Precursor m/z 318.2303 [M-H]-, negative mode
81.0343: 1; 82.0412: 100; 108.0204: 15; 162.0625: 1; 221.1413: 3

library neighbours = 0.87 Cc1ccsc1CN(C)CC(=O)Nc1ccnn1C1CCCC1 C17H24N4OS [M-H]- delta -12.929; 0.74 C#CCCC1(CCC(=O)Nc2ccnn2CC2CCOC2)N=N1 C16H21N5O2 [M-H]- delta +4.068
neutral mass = 319.2372
candidate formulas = C17H29N5O (+1.1 ppm), C14H30FN5O2 (-2.4 ppm), C17H37NS2 (+2.6 ppm), C14H33N5OS (-9.4 ppm); 8 CHNOPSFCl formulas within 10 ppm
formula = C17H29N5O
smiles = CC1CC(C(=O)Nc2ccn(C3CCN(C)CC3)n2)CCN1C
instrument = Bruker timsTOF Pro 2
collision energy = 60 eV
ccs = 186.4
